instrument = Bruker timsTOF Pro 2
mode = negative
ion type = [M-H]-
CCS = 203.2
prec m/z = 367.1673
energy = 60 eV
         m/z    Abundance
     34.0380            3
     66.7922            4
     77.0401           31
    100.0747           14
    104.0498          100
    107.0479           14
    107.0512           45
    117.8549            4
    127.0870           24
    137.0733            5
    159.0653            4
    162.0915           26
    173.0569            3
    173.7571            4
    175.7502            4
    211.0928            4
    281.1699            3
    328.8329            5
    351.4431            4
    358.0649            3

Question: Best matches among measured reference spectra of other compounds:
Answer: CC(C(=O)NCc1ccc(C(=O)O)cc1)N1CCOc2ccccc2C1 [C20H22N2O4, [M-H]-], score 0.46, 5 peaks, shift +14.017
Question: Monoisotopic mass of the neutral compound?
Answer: 368.1736
Question: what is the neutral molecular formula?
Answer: C21H24N2O4
Question: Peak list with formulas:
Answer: 162.0915 C10H12NO-, 137.0733 C7H9N2O-, 127.0870 C6H11N2O-, 107.0512 C7H7O-, 104.0498 C7H6N-, 77.0401 C6H5-
Question: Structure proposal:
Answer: CC1CN(C(C)C(=O)NCc2ccc(C(=O)O)cc2)Cc2ccccc2O1
